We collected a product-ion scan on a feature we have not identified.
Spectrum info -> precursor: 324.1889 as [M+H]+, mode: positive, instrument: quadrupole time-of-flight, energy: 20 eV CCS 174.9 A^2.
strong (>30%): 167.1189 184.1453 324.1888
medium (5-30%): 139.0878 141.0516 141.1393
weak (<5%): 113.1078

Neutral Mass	323.1809
Precursor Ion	C17H24F2N3O+
Fragments	184.1453 C9H18N3O+, 167.1189 C9H15N2O+, 141.1393 C8H17N2+, 141.0516 C8H7F2+, 139.0878 C7H11N2O+
Formula	C17H23F2N3O
Rdbe	7
Groups	tertiary amine; urea; benzene ring; pyrrolidine; aryl fluoride
Smiles	CC(NC(=O)N1CCC(N2CCCC2)C1)c1ccc(F)cc1F
